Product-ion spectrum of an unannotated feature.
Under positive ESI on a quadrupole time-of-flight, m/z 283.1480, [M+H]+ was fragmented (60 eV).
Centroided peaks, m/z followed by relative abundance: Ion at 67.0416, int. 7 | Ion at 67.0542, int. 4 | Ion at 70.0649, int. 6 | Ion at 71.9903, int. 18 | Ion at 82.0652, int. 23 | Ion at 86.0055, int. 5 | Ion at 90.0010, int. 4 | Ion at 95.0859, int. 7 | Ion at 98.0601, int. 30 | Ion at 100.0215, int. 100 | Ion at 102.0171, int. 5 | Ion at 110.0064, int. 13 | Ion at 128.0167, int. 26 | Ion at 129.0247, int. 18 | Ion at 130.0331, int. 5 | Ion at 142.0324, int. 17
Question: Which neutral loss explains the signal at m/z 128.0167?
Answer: C9H17NO
Question: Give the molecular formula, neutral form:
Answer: C14H22N2O2S
Question: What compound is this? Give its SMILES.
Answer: Cc1nc(SCC(=O)NC2CCC(C)CC2)oc1C
